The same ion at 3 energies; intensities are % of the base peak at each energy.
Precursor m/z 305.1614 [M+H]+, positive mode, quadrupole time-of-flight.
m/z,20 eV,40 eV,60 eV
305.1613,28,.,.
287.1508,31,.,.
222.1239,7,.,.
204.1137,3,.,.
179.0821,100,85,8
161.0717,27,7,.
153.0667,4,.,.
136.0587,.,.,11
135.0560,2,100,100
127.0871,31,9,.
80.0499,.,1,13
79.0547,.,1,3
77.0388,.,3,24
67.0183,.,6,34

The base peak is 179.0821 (C9H11N2O2+) when the collision energy is low and 135.0560 (C7H7N2O+) when it is high.
- Identify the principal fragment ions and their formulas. 287.1508 C15H19N4O2+; 179.0821 C9H11N2O2+; 161.0717 C9H9N2O+; 135.0560 C7H7N2O+; 127.0871 C6H11N2O+; 80.0499 C5H6N+; 67.0183 C4H3O+
- Identify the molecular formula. C15H20N4O3
- Identify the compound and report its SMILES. n1[nH]c2c(c1C(=O)N(C)Cc1cc(C)on1)CC(C)OC2C
